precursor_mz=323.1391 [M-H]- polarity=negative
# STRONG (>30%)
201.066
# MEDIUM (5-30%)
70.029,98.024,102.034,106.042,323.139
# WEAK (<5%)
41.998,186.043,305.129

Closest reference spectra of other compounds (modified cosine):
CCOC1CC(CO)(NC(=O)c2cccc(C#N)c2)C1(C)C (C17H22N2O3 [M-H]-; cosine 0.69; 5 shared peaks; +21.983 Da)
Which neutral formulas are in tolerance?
C19H23ClF2 (+2.3 ppm), C19H20N2O3 (-3.1 ppm), C13H25ClN2O5 (+3.6 ppm), C11H22ClFN6O2 (-4.0 ppm), C12H25N2O6P (+4.2 ppm); 21 CHNOPSFCl formulas within 5 ppm
Determine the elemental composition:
C19H20N2O3
What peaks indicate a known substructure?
41.998 = cyanate
Functional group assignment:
amide; alcohol; methoxy; nitrile; benzene ring
Any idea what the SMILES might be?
COc1ccc(CC(C)(O)CNC(=O)c2cccc(C#N)c2)cc1
MS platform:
Orbitrap ID-X
Energy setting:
NCE 20/30/60 merged
